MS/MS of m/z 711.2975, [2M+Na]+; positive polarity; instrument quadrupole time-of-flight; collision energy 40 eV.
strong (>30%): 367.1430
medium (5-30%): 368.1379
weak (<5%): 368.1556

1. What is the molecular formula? C19H21FN2O3
2. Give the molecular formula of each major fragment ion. 367.1430 C19H21FN2NaO3+
